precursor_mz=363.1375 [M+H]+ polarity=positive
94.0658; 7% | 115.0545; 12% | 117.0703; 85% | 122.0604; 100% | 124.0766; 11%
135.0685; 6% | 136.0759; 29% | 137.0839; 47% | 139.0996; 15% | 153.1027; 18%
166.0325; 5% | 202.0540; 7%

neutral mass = 362.1300
formula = C18H22N2O4S
fragments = 153.1027 C8H13N2O+, 139.0996 C8H13NO+, 137.0839 C8H11NO+, 136.0759 C8H10NO+, 124.0766 C7H10NO+, 122.0604 C7H8NO+, 117.0703 C9H9+, 115.0545 C9H7+
smiles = CNC(=O)C1CCS(=O)(=O)C12CN(C(=O)C1Cc3ccccc3C1)C2
instrument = Bruker timsTOF Pro 2
collision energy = 40 eV
ccs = 184.3
